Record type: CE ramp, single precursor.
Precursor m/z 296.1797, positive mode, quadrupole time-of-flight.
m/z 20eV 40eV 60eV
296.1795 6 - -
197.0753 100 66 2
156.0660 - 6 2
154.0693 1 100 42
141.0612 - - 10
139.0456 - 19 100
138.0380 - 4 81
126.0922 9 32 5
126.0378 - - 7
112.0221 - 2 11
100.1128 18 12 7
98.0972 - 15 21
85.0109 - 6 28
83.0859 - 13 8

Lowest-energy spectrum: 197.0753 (C9H13N2OS+) on top. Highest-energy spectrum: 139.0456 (C7H9NS+) on top.
{"adduct": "[M+H]+", "formula": "C15H25N3OS", "smiles": "CC(C)c1nc(CCNC(=O)N2CCCCC2C)cs1", "name": "2-methyl-N-{2-[2-(propan-2-yl)-1,3-thiazol-4-yl]ethyl}piperidine-1-carboxamide"}
